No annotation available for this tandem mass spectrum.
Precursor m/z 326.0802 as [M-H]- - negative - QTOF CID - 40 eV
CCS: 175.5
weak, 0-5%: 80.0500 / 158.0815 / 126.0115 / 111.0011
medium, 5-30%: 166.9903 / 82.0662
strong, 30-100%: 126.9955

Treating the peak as [M-H]- leaves a neutral of 326.0802 + 1.0073 = 327.0875 Da.
Elemental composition C15H18ClNO5 (+0.4 ppm, RDBE 7), picked from 68 formulas within 10 ppm.
Assigned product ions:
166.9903 C8H4ClO2-, loss of C7H13NO3
126.9955 C6H4ClO-, loss of C9H13NO4
82.0662 C5H8N-, loss of C10H9ClO5
80.0500 C5H6N-, loss of C10H11ClO5
The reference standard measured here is 1-[2-(4-chlorophenoxy)acetyl]-2-(methoxymethyl)pyrrolidine-2-carboxylic acid, C15H18ClNO5, COCC1(C(=O)O)CCCN1C(=O)COc1ccc(Cl)cc1.
